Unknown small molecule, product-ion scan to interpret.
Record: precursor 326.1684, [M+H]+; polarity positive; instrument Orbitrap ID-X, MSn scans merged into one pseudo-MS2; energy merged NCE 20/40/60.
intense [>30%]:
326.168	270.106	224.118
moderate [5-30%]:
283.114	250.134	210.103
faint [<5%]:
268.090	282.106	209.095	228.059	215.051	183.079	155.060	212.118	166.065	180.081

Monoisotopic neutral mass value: 325.1613
Ion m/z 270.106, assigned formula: C15H16N3S+
Losses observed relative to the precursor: C4H8 (butene) to 270.106
Write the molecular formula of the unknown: C19H23N3S
Does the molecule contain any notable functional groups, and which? nitrile; pyridine; thiophene
Top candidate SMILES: C(C)CCc1ccc(-c2c(C#N)c(N)nc3c2CCCCC3)s1
